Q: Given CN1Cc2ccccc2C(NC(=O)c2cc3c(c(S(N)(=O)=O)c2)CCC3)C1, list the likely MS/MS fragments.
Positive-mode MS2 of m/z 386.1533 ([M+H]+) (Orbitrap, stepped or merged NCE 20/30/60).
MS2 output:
105.0695, 6.4 (C8H9+); 130.0647, 3.0 (C9H8N+); 131.0726, 6.4 (C9H9N+); 143.0488, 2.1; 144.0804, 76.2 (C10H10N+); 146.0960, 100.0 (C10H12N+); 386.1533, 12.5 (C20H24N3O3S+)
